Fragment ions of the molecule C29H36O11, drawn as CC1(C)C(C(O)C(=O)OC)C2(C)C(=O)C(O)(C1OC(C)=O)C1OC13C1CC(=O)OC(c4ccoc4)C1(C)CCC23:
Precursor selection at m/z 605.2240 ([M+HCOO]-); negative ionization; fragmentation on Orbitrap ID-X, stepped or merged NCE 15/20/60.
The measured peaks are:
467.1688 (100, C26H27O8-), 327.1217 (41, C19H19O5-), 155.0712 (35, C8H11O3-), 59.0135 (34, C2H3O2-), 395.1837 (30, C24H27O5-), 189.0916 (29, C12H13O2-), 44.9979 (27, CHO2-), 499.1948 (24, C27H31O9-), 343.1163 (17, C19H19O6-), 171.0658 (13, C8H11O4-), 173.0965 (11, C12H13O-), 605.2227 (11), 95.0500 (11, C6H7O-), 545.1992 (8, C28H33O11-), 411.1789 (8, C24H27O6-), 121.0656 (7, C8H9O-)
